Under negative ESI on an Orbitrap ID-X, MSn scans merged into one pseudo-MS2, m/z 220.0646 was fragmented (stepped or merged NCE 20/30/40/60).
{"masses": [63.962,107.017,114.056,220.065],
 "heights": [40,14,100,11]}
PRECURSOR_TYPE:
[M-H]-
Molecular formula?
C8H15NO4S
Can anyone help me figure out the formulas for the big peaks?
114.056 C5H8NO2-, 107.017 C3H7O2S-, 63.962 O2S-
Canonical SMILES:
C1CCC(C(=O)O)N1S(=O)(=O)CCC
